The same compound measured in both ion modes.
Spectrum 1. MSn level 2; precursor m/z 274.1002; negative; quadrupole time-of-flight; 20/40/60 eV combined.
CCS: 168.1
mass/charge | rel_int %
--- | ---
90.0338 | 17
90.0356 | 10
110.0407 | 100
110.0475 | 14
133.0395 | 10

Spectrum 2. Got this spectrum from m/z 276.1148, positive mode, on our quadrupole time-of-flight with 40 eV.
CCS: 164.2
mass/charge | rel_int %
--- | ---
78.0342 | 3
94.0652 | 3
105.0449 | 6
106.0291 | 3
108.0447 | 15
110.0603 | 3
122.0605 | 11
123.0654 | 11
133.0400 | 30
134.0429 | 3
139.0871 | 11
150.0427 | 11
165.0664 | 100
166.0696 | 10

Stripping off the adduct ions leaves 275.1075 from 274.1002 as [M-H]-, 275.1075 from 276.1148 as [M+H]+.
Deduce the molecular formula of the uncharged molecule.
C14H14FN3O2
Which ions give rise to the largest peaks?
from the [M-H]- precursor, 133.0395 C7H5N2O-, 110.0407 C6H5FN-, 90.0338 C6H4N-
Propose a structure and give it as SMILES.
COc1ccc(CNC(=O)Nc2ccccc2F)cn1
